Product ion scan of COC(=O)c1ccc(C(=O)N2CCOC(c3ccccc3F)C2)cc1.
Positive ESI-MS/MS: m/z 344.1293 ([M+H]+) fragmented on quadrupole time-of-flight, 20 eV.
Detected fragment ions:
- DOMINANT, >30%: 163.040, 207.066, 344.130
- INTERMEDIATE, 5-30%: 164.088, 225.071, 312.103
- MINOR, <5%: 257.097, 326.119
